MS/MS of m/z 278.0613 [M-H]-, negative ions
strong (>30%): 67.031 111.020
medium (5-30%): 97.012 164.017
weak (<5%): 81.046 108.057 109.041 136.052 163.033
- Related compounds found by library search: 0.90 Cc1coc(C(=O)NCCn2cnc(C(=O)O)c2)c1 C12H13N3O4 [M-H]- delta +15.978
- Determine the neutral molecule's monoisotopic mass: 279.0678
- Provide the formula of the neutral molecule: C12H13N3O3S
- Assigned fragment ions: 111.020 C4H3N2O2-, 97.012 C5H5S-, 67.031 C3H3N2-
- What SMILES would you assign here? Cc1csc(C(=O)NCCn2cnc(C(=O)O)c2)c1
- Instrument: Bruker timsTOF Pro 2
- CE: 40 eV
- Collision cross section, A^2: 165.7
